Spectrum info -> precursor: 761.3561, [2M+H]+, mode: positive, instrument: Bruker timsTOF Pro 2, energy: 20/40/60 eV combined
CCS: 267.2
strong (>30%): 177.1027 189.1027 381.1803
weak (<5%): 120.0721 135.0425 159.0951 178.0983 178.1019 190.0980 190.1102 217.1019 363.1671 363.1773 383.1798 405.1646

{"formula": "C22H24N2O4", "rdbe": "12", "smiles": "C1CC(=O)N(c2ccccc2NC(=O)COc2cccc3c2OC(C)(C)C3)C1"}
